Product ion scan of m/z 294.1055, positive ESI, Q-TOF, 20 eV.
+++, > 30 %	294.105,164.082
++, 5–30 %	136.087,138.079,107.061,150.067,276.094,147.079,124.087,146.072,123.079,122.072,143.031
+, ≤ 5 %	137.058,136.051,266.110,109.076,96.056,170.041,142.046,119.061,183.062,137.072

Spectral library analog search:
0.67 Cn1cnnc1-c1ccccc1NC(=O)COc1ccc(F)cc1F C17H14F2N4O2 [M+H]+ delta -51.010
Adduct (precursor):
[M+H]+
Candidate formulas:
C11H14F3N3O3 (-1.7 ppm), C14H13F2N3O2 (+2.2 ppm), C13H18ClF2NO2 (-4.1 ppm); 33 CHNOPSFCl formulas within 10 ppm
Assigned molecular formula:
C14H13F2N3O2
Which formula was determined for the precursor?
C14H14F2N3O2+
Which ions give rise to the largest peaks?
276.094 C14H12F2N3O+, 150.067 C7H8N3O+, 136.087 C7H10N3+, 124.087 C6H10N3+, 107.061 C6H7N2+
Neutral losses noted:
H2O (water) to 276.094
Compound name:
N-(4-cyclopropyl-1H-pyrazol-3-yl)-2-(3,4-difluorophenoxy)acetamide
Propose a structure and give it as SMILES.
O=C(COc1ccc(F)c(F)c1)Nc1n[nH]cc1C1CC1
